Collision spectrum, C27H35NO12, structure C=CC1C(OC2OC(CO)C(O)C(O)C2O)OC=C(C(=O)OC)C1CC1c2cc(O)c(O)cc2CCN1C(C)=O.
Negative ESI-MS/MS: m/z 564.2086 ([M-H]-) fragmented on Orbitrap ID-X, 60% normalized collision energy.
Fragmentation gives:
Strong [over 30%]: 127.040 [C6H7O3-], 67.019 [C4H3O-]
Medium [5 to 30%]: 95.050 [C6H7O-], 149.060 [C9H9O2-], 159.045 [C10H7O2-], 59.013 [C2H3O2-], 220.097 [C12H14NO3-], 101.024 [C4H5O3-]
